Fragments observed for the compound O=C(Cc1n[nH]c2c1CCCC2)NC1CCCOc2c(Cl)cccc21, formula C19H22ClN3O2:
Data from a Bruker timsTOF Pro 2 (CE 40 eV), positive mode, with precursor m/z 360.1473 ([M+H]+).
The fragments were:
[115.055,3] / [117.070,10] /
[125.016,19] / [131.050,5] /
[135.092,100] / [141.011,6] /
[145.065,30] / [146.073,81] /
[153.047,5] / [163.087,38] /
[180.114,10] / [181.042,60]
Ion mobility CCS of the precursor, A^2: 193.1
